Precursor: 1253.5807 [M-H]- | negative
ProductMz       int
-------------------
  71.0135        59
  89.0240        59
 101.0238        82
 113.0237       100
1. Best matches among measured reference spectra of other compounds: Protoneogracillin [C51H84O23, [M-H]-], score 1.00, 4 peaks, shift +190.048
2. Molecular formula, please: C58H94O29
3. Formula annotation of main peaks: 101.0238 C4H5O3-, 89.0240 C3H5O3-, 71.0135 C3H3O2-
4. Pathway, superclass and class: Terpenoids / Triterpenoids
5. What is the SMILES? CC1OC(OC2C(OC(=O)C34CCC(C)(C)CC3C3=CCC5C6(C)CC(O)C(OC7OC(COC8OC(CO)C(O)C(O)C8O)C(O)C(O)C7O)C(CO)(CO)C6CCC5(C)C3(C)CC4O)OCC(O)C2O)C(O)C(O)C1OC1OCC(O)C(O)C1O
6. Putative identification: Deapi-platycodin D3
7. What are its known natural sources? Platycodon grandiflorus
8. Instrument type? Orbitrap ID-X
9. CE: NCE 20/45/60 merged
